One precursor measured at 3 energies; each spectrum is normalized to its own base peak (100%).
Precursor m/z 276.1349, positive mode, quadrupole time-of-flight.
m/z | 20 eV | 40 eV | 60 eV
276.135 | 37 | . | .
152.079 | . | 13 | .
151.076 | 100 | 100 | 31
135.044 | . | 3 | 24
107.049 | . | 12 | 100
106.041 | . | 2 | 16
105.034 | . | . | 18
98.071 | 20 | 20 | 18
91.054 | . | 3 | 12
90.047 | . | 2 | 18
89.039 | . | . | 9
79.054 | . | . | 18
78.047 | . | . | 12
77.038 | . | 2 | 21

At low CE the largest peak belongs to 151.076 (C9H11O2+); by high CE, 107.049 (C7H7O+) is largest.
Adduct	[M+H]+
Fragments	151.076 C9H11O2+; 135.044 C8H7O2+; 107.049 C7H7O+; 106.041 C5H4N3+; 105.034 C7H5O+; 98.071 C4H8N3+; 91.054 C7H7+; 90.047 C7H6+
Formula	C14H17N3O3
Smiles	COc1ccc(CC(=O)Nc2ccn(C)n2)cc1OC
